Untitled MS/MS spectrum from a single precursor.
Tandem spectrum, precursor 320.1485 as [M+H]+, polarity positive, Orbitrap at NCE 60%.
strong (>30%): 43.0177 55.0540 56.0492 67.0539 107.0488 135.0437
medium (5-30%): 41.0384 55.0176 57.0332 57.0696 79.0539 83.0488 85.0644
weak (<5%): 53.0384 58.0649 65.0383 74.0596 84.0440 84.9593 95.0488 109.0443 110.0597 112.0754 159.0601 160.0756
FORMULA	C17H21NO5
SMILES	O=C(C1COc2ccccc2O1)N1CC(OCC2CCOC2)C1
